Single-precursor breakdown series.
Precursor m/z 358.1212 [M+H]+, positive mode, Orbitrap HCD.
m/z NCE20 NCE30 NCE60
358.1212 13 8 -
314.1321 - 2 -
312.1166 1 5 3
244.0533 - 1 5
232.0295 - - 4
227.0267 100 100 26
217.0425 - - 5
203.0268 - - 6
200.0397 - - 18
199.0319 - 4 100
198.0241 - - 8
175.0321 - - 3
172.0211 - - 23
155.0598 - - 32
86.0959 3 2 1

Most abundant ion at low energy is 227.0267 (C12H7N2OS+); at high energy it is 199.0319 (C11H7N2S+).
Fragments	227.0267 C12H7N2OS+, 200.0397 C11H8N2S+, 199.0319 C11H7N2S+
Formula	C18H19N3O3S
Smiles	CCC(C)C(NC(=O)c1ccc2nc(-n3cccc3)sc2c1)C(=O)O
Name	N-{[2-(1H-Pyrrol-1-yl)-1,3-benzothiazol-6-yl]carbonyl}-L-isoleucine
